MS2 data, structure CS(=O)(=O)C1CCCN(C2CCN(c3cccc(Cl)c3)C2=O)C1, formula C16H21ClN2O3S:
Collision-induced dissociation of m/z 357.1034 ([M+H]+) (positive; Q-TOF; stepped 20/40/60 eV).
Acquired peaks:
> 82.066 6 C5H8N+
> 83.074 6 C5H9N+
> 96.081 7 C6H10N+
> 110.097 25 C7H12N+
> 140.027 44 C7H7ClN+
> 154.042 5 C8H9ClN+
> 190.090 72 C8H16NO2S+
> 194.037 15 C10H9ClNO+
> 223.064 16 C11H12ClN2O+
> 247.101 18 C14H16ClN2+
> 277.110 31 C15H18ClN2O+
> 357.104 100 C16H22ClN2O3S+
Collision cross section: 184.6
